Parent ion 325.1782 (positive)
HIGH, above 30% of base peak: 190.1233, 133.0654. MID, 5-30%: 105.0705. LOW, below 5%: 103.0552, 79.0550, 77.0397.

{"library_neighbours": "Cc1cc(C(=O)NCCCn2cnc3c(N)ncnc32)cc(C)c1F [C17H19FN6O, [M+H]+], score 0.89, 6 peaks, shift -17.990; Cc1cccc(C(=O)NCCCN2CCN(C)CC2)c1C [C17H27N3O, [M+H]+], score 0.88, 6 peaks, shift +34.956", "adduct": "[M+H]+", "neutral_mass": "324.1699", "formula": "C17H20N6O", "smiles": "Cc1ccc(C(=O)N(C)CCn2cnc3c(N)ncnc32)cc1C", "name": "N-[2-(6-amino-9H-purin-9-yl)ethyl]-N,3,4-trimethylbenzamide", "instrument": "Bruker timsTOF Pro 2", "collision_energy": "40 eV"}
